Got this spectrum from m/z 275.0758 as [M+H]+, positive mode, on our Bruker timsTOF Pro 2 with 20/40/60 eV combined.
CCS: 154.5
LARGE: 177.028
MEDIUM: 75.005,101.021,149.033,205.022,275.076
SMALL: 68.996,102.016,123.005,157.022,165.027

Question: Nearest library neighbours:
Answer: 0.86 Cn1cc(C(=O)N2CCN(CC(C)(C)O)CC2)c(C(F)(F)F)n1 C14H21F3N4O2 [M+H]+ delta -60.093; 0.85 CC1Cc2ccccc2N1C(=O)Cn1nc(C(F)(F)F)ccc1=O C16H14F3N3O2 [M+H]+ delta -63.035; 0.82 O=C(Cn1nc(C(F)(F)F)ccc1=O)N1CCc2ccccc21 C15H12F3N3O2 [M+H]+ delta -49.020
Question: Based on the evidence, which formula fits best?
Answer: C10H9F3N4O2
Question: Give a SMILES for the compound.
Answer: CCc1noc(Cn2nc(C(F)(F)F)ccc2=O)n1
